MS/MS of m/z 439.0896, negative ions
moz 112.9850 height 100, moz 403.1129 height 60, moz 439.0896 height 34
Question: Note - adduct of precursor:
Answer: [M+Cl]-
Question: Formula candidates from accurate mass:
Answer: C12H22F6N2O4S (-0.6 ppm), C20H21FN2O4S (-1.0 ppm), C15H21F5N2O3S (+2.2 ppm), C11H24N4O10S (-2.8 ppm), C15H24F4N2O2S2 (-3.3 ppm); 96 CHNOPSFCl formulas within 5 ppm
Question: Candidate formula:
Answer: C20H21FN2O4S
Question: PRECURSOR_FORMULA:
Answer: C20H21ClFN2O4S-
Question: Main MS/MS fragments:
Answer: 403.1129 C20H20FN2O4S-
Question: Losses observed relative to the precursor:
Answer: ClH (hydrogen chloride) to 403.1129
Question: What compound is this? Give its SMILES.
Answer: COCCCNC(=O)Cn1cc(S(=O)(=O)c2ccc(F)cc2)c2ccccc21
Question: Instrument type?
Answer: Orbitrap ID-X
Question: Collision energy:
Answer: NCE 20%
